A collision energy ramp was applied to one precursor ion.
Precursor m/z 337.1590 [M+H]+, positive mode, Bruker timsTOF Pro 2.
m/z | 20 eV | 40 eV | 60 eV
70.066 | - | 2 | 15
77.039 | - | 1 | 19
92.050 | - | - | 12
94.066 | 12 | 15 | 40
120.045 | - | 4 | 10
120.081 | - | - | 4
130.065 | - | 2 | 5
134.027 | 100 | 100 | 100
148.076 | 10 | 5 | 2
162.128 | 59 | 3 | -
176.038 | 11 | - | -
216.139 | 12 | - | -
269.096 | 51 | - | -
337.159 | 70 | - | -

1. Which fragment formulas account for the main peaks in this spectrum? 269.096 C12H17N2O3S+; 216.139 C14H18NO+; 176.038 C6H10NO3S+; 162.128 C11H16N+; 148.076 C9H10NO+; 134.027 C4H8NO2S+; 120.045 C7H6NO+; 94.066 C6H8N+
2. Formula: C17H24N2O3S
3. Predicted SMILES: C1CCN(CCC(=O)N(c2ccccc2)C2CCCC2)S1(=O)=O
